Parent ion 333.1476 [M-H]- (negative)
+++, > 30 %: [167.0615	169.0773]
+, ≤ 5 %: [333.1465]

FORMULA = C18H18N6O
SMILES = c1ccccc1-c1ncccc1NC(=O)NC1CCc2ncnn2C1
INSTRUMENT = Bruker timsTOF Pro 2
COLLISION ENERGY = stepped 20/40/60 eV
CCS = 181.4
